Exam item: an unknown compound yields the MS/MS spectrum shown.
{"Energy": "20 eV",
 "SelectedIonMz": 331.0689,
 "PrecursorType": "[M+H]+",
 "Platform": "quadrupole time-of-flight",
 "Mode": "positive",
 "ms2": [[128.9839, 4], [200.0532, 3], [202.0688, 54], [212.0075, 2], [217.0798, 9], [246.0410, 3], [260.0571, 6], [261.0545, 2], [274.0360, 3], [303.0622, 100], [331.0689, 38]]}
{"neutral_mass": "330.0609", "precursor_ion": "C15H15N4OS2+", "formula": "C15H14N4OS2", "name": "N-{[2-(2-phenylethyl)-1,3-thiazol-4-yl]methyl}-1,2,3-thiadiazole-4-carboxamide", "smiles": "O=C(NCc1csc(CCc2ccccc2)n1)c1csnn1"}
